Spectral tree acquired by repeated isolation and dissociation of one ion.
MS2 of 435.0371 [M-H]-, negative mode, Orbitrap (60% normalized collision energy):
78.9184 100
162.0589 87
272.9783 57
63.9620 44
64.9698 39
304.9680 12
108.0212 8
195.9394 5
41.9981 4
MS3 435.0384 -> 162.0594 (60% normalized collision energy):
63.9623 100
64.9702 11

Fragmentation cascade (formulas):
C19H20BrN2O3S- -(C13H8BrNO)-> C6H12NO2S-
Provide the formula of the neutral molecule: C19H21BrN2O3S
Please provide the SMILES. N1(S(=O)(=O)c2cccc(C(=O)Nc3cccc(Br)c3)c2)CCCCCC1
Give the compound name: AK-7
